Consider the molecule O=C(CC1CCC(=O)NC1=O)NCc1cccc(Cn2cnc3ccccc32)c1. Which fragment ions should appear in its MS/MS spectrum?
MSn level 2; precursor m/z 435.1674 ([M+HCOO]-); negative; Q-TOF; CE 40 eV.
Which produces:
strong (>30%): 117.045 [C7H5N2-] 318.121 330.125 [C20H16N3O2-]
medium (5-30%): 98.027 [C4H4NO2-] 108.045 [C6H6NO-] 110.025 [C5H4NO2-] 290.131 [C18H16N3O-] 389.163 [C22H21N4O3-]
weak (<5%): 109.016 262.106
Ion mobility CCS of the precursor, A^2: 204.0
